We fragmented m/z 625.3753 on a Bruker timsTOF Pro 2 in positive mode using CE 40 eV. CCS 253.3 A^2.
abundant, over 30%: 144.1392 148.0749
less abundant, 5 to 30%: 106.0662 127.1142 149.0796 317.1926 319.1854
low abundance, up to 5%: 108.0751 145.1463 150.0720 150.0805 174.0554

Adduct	[2M+H]+
Formula	C19H24N2O2
Smiles	CCOCc1ccc(CNCc2ccc(NC(C)=O)cc2)cc1
Name	N-{4-[({[4-(ethoxymethyl)phenyl]methyl}amino)methyl]phenyl}acetamide
